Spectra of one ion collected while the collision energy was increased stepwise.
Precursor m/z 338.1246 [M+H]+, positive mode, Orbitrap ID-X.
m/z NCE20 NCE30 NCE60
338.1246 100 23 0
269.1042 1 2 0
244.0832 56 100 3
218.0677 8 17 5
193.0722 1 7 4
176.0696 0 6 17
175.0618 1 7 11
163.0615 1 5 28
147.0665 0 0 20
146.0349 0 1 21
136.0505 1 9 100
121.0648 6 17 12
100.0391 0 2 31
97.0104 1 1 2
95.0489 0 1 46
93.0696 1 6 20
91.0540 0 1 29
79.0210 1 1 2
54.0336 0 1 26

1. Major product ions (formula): 244.0832 C11H10N5O2+, 218.0677 C9H8N5O2+, 175.0618 C8H7N4O+, 163.0615 C7H7N4O+, 147.0665 C7H7N4+, 146.0349 C7H4N3O+, 121.0648 C8H9O+, 95.0489 C6H7O+
2. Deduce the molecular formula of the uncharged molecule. C17H15N5O3
3. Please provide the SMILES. O=c1c2cnn(CCOc3ccccc3)c2ncn1Cc1ccon1
